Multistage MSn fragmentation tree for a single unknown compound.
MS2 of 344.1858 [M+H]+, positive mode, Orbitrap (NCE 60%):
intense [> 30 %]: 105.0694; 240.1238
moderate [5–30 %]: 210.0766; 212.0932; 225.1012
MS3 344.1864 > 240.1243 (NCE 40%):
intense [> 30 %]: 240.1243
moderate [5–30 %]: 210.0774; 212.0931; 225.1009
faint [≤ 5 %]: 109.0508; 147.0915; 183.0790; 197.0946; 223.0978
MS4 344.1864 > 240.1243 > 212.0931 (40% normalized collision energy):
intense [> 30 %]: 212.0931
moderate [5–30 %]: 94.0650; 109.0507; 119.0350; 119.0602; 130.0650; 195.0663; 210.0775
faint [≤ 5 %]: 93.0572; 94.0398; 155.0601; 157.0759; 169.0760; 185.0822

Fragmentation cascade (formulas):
C21H22N5+ -(C8H8)-> C13H14N5+ -(C2H4)-> C11H10N5+
Q: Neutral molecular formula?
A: C21H21N5
Q: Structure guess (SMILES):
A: n1cnc(Nc2ccc(CC)cc2)c2cnn(Cc3ccc(C)cc3)c12
